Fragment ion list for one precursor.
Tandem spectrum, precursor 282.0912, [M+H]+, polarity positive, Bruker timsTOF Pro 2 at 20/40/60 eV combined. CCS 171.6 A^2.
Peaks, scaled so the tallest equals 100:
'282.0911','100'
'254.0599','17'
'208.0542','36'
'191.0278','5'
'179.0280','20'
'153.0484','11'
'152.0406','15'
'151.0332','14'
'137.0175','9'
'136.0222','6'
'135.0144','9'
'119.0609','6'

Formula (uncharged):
C12H15N3O3S
Enter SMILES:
c1(C)nn(C)c2sc(C(=O)NCC(=O)OCC)cc12
